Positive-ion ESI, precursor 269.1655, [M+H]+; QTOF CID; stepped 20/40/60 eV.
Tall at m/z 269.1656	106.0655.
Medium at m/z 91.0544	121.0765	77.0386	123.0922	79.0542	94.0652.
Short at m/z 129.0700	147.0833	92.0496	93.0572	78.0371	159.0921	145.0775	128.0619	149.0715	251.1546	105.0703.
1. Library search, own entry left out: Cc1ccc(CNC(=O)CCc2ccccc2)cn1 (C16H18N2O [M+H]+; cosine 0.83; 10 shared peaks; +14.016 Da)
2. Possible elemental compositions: C17H20N2O (+2.5 ppm), C7H18F2N8O (+4.0 ppm), C16H25ClO (-4.4 ppm), C11H22F2N2O3 (-6.1 ppm), C10H17FN8 (+8.2 ppm); 13 CHNOPSFCl formulas within 10 ppm
3. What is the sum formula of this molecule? C17H20N2O
4. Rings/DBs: 9
5. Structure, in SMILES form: Cc1ccc(CNC(=O)CCCc2ccccc2)cn1
